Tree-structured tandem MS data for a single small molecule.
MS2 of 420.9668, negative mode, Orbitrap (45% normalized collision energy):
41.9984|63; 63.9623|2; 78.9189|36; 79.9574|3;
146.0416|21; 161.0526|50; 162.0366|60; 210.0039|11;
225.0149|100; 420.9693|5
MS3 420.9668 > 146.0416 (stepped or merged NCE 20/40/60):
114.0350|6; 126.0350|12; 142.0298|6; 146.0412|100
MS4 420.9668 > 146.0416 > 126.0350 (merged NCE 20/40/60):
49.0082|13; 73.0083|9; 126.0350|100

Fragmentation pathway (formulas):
C17H11BrFN2O3S- -(C8H6BrNO3S)-> C9H5FN- -(FH)-> C9H4N-
adduct	[M-H]-
formula	C17H12BrFN2O3S
smiles	O=C(Cc1ccc(Br)cc1)NS(=O)(=O)c1ccc(F)c2ncccc12
